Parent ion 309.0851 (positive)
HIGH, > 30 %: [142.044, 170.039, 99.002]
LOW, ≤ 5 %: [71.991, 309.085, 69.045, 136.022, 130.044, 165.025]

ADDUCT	[M+H]+
NEUTRAL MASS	308.0766
FORMULA	C13H16N4OS2
SMILES	CSc1ccccc1NC(=O)CN(C)c1nnc(C)s1
NAME	2-[methyl(5-methyl-1,3,4-thiadiazol-2-yl)amino]-N-[2-(methylsulfanyl)phenyl]acetamide
INSTRUMENT	Bruker timsTOF Pro 2
COLLISION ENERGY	stepped 20/40/60 eV
